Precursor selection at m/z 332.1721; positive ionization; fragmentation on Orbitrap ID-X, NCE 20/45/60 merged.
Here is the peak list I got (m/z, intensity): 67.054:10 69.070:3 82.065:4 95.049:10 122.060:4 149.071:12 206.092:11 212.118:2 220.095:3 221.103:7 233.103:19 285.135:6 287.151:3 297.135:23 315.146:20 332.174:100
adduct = [M+H]+
formula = C16H21N5O3
smiles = Cc1cnc2c(c1N1CCC(C(N)=O)CC1)c(=O)n(C)c(=O)n2C
